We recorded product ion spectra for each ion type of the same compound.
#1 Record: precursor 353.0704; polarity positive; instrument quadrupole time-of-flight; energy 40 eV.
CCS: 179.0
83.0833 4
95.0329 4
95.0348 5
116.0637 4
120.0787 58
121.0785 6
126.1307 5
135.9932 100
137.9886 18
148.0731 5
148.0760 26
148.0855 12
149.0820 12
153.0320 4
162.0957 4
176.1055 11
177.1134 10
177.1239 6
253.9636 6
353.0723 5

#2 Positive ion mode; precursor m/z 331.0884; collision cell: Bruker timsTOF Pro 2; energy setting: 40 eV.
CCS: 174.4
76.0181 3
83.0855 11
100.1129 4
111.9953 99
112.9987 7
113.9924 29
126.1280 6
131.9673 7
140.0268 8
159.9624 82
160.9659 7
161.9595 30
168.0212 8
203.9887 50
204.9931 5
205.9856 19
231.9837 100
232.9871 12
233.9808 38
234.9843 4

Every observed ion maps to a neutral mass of 330.0812 from 353.0704 as [M+Na]+, 330.0811 from 331.0884 as [M+H]+.
Deduce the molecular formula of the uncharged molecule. C14H19ClN2O3S. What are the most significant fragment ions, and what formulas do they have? from the [M+H]+ precursor, 231.9837 C8H7ClNO3S+; 203.9887 C7H7ClNO2S+; 159.9624 C5H3ClNOS+; 111.9953 C5H3ClN+; 83.0855 C6H11+. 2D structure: CC(C(=O)NC1CCCCC1)S(=O)(=O)c1ncccc1Cl.
